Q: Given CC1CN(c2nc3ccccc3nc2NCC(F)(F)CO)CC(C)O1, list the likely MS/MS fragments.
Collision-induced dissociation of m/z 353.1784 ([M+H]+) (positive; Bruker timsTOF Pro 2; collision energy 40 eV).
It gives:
[171.068,0.53]
[184.084,0.23]
[185.086,0.22]
[240.095,0.63] C11H12F2N3O+
[257.120,0.31] C14H14FN4+
[266.098,1.00]
[295.138,0.95] C14H17F2N4O+
[353.179,0.19] C17H23F2N4O2+
